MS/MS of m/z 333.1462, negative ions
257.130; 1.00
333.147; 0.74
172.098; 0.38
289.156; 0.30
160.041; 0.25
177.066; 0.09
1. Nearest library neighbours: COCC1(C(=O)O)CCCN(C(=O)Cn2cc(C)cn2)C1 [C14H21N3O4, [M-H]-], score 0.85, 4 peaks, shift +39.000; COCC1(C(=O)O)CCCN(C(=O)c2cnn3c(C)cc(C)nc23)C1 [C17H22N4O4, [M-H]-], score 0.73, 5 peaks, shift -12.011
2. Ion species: [M-H]-
3. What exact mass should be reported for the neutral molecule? 334.1529
4. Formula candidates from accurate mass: C9H24ClFN6O4 (+0.9 ppm), C17H22N2O5 (+1.8 ppm), C17H22F4O2 (-6.3 ppm), C17H23ClN4O (-7.7 ppm); 49 CHNOPSFCl formulas within 10 ppm
5. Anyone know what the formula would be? C17H22N2O5
6. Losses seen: CO2 (carbon dioxide) to 289.156
7. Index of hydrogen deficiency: 8
8. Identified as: 3-(methoxymethyl)-1-[2-(phenylformamido)acetyl]piperidine-3-carboxylic acid
9. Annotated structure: O=C(CNC(=O)c1ccccc1)N1CCCC(COC)(C(=O)O)C1
10. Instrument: Bruker timsTOF Pro 2
11. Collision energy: 20 eV
12. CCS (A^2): 178.4
